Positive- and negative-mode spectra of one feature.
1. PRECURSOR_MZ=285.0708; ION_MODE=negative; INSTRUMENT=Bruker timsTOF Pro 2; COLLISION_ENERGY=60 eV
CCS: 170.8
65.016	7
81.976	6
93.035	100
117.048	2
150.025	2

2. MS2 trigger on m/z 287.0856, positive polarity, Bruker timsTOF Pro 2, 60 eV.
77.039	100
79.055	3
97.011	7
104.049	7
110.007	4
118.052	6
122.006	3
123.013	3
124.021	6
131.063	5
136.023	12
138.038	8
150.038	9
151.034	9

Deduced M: 286.0781 from 285.0708 as [M-H]-; 286.0783 from 287.0856 as [M+H]+.
{"formula": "C15H14N2O2S", "fragments": "from the [M+H]+ precursor, 151.034 C7H7N2S+, 150.038 C8H8NS+, 138.038 C7H8NS+, 136.023 C7H6NS+, 77.039 C6H5+", "smiles": "Cc1sc(NC(=O)COc2ccccc2)c(C#N)c1C"}
